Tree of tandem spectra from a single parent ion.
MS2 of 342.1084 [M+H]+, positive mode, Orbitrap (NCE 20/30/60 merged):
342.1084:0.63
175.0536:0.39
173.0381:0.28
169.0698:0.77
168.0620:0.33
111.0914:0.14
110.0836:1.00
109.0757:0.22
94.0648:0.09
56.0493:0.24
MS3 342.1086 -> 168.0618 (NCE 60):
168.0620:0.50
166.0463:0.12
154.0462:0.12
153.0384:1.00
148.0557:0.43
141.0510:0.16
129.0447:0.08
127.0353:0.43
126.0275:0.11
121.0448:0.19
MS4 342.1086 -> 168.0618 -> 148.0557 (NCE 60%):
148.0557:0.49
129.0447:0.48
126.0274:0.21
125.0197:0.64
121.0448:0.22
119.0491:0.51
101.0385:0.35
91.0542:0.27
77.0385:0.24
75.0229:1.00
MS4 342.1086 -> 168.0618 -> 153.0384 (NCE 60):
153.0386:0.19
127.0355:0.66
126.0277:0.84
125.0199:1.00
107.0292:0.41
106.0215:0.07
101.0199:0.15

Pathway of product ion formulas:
C15H18F2N3O2S+ -(C6H10N2O2S)-> C9H8F2N+ -(FH)-> C9H7FN+
C15H18F2N3O2S+ -(C6H10N2O2S)-> C9H8F2N+ -(CH3)-> C8H5F2N+
formula	C15H17F2N3O2S
smiles	C1Cc2cc(F)c(F)cc2N(S(=O)(=O)c2c(C)nn(C)c2C)C1
name	6,7-difluoro-1-[(1,3,5-trimethyl-1H-pyrazol-4-yl)sulfonyl]-1,2,3,4-tetrahydroquinoline
